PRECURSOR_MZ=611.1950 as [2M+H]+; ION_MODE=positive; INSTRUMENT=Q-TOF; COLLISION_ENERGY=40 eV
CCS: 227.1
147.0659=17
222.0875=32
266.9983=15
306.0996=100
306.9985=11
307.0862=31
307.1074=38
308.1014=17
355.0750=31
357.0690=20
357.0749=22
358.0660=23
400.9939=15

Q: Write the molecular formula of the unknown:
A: C15H16ClN3O2
Q: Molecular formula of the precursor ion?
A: C30H33Cl2N6O4+
